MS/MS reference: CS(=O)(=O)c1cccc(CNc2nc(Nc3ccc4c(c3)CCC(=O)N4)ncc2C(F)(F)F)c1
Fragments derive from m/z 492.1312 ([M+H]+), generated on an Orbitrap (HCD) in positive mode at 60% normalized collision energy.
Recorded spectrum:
90.0465 : 6; 91.0542 : 7 <C7H7+>; 169.0320 : 100 <C6H3F2N4+>; 187.0743 : 7; 197.0825 : 9; 209.0826 : 9 <C12H9N4+>; 217.0888 : 4; 251.0933 : 15 <C14H11N4O+>; 271.0997 : 7; 294.0969 : 6; 322.0916 : 8 <C14H11F3N5O+>; 323.0995 : 10
